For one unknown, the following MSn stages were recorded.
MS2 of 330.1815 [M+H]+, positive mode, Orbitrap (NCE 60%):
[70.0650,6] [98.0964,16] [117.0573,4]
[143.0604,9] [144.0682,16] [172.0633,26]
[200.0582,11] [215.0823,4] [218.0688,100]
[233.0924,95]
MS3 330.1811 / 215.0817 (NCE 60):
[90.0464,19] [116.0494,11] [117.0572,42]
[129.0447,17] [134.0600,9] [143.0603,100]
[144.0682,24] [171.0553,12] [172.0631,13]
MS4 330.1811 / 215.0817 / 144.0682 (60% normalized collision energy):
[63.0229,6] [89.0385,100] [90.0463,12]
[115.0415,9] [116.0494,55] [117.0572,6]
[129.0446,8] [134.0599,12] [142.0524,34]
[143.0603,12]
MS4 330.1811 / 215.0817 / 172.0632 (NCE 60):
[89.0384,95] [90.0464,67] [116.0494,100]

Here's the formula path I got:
C18H24N3O3+, minus C6H13NO gives C12H11N2O2+, minus C3H3O2 gives C9H8N2+
C18H24N3O3+, minus C6H13NO gives C12H11N2O2+, minus C2H3O gives C10H8N2O+
Empirical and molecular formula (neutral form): C18H23N3O3. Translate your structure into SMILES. COc1ccc(C)cc1-n1cnc(C(=O)N2CCCC2(C)CO)c1.
